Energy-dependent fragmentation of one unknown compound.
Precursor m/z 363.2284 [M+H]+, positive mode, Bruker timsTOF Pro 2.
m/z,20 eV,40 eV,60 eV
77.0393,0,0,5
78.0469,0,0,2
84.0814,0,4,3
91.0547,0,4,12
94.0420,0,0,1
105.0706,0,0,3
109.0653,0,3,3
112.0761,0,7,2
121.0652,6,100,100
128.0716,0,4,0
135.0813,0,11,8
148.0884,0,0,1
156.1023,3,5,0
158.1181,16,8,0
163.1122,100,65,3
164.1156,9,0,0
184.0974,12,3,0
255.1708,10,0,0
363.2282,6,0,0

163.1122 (C11H15O+) dominates at low energy and 121.0652 (C8H9O+) at high energy.
MS2 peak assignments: 255.1708 C13H23N2O3+, 184.0974 C9H14NO3+, 163.1122 C11H15O+, 158.1181 C8H16NO2+, 121.0652 C8H9O+, 91.0547 C7H7+
From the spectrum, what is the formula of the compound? C20H30N2O4
Write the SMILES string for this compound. C1CC(C(=O)OCC)CCN1C(=O)NC(c1ccc(OC)cc1)C(C)C
